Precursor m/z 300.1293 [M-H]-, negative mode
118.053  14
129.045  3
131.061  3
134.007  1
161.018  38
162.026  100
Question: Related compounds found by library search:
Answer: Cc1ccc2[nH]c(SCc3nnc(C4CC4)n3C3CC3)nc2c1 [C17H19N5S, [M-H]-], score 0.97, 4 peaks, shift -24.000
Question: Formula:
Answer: C15H19N5S
Question: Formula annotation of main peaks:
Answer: 162.026 C8H6N2S-; 161.018 C8H5N2S-; 118.053 C7H6N2-
Question: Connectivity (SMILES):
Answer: CCCn1c(C)nnc1CSc1nc2cc(C)ccc2[nH]1
Question: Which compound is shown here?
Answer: 5-methyl-2-{[(5-methyl-4-propyl-4H-1,2,4-triazol-3-yl)methyl]sulfanyl}-1H-1,3-benzodiazole
Question: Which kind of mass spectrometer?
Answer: Bruker timsTOF Pro 2
Question: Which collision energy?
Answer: 60 eV
Question: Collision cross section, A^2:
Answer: 171.3
